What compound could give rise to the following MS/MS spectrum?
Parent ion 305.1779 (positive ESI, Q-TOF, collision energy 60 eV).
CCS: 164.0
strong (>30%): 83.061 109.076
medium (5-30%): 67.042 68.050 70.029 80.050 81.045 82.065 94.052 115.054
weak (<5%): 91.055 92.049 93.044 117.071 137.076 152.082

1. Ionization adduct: [M+H]+
2. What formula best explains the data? C16H21FN4O
3. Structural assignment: Cc1cc(F)ccc1CCNC(=O)NC(C)c1cnn(C)c1
